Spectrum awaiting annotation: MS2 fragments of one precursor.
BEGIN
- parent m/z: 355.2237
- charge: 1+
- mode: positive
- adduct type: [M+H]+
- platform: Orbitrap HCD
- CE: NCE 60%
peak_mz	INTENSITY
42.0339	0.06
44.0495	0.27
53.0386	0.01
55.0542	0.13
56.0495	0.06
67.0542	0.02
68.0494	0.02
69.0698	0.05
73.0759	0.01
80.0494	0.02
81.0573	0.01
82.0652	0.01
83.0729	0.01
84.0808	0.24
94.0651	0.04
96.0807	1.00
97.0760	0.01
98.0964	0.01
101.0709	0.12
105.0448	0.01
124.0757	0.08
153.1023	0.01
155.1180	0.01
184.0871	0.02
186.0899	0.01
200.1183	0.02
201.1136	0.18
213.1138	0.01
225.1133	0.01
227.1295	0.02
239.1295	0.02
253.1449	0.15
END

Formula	C19H26N6O
Smiles	CCc1cc(NC2CCN(CC(=O)NC)CC2)nc(-c2ccncc2)n1
